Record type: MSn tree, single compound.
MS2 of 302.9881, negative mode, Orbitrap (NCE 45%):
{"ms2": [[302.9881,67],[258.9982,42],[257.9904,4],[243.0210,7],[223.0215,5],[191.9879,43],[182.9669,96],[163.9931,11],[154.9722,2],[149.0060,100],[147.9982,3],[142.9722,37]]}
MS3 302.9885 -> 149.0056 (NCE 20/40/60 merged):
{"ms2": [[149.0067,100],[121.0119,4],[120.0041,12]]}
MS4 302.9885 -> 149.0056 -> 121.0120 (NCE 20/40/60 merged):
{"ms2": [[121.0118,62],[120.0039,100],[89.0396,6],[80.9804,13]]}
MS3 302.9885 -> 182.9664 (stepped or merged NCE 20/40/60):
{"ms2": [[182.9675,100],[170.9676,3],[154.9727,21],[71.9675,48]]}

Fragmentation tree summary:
C15H8ClO3S- -(C7H3ClO2)-> C8H5OS- -(CO)-> C7H5S-
1. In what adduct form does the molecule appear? [M-H]-
2. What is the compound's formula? C15H9ClO3S
3. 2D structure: O=c1oc2ccccc2c(O)c1Sc1ccc(Cl)cc1
